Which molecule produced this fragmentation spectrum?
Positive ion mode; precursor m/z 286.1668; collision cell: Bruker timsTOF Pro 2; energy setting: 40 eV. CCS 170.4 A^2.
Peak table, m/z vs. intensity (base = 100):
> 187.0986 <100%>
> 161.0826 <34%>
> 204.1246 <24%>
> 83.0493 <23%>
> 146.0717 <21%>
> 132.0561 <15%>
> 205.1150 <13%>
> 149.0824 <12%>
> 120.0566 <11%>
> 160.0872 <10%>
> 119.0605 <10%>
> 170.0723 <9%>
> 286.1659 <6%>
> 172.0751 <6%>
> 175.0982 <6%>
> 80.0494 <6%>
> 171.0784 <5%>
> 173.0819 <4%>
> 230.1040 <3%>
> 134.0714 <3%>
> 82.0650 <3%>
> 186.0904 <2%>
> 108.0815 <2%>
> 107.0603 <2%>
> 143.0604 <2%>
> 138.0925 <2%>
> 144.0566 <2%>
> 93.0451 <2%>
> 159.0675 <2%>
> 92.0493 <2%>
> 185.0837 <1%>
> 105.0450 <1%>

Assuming [M+H]+, subtracting the adduct gives 286.1668 - 1.0073 = 285.1595 Da for the neutral.
Against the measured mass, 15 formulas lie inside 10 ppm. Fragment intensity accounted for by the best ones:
C15H19N5O +2.0 ppm, 96%
C13H24N3O2P -3.8 ppm, 80%
C14H24ClN3O -4.4 ppm, 66%
Since C15H19N5O explains more fragment intensity than any rival, it was chosen (+2.0 ppm, RDBE 9).
Product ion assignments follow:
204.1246 C10H14N5+, loss of C5H6O
187.0986 C10H11N4+, loss of C5H9NO
161.0826 C8H9N4+, loss of C7H11NO
149.0824 C7H9N4+, loss of C8H11NO
146.0717 C8H8N3+, loss of C7H12N2O
132.0561 C7H6N3+, loss of C8H14N2O
83.0493 C5H7O+, loss of C10H13N5
Cleavage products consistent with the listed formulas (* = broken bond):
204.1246 *NC1CN(c2nccn3nc(C)cc23)C1
187.0986 *C1CN(c2nccn3nc(C)cc23)C1
149.0824 *N(*)c1nccn2nc(C)cc12
132.0561 *c1nccn2nc(C)cc12
Spectrum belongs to 2-methyl-N-(1-{2-methylpyrazolo[1,5-a]pyrazin-4-yl}azetidin-3-yl)cyclopropane-1-carboxamide (C15H19N5O); structure given as Cc1cc2c(N3CC(NC(=O)C4CC4C)C3)nccn2n1.
